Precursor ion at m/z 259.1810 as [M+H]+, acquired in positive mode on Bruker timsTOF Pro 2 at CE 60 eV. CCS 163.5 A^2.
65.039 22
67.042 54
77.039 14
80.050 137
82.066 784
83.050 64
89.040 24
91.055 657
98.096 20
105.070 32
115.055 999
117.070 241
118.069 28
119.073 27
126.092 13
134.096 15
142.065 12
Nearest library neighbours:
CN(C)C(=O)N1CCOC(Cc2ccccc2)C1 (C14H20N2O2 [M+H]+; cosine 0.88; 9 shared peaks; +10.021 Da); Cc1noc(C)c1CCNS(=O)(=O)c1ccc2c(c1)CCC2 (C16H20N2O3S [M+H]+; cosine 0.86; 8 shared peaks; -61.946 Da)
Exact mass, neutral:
258.1732
Suggest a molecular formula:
C16H22N2O
What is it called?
N-({bicyclo[4.2.0]octa-1,3,5-trien-7-yl}methyl)-2-(piperidin-4-yl)acetamide
Inferred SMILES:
O=C(CC1CCNCC1)NCC1Cc2ccccc21
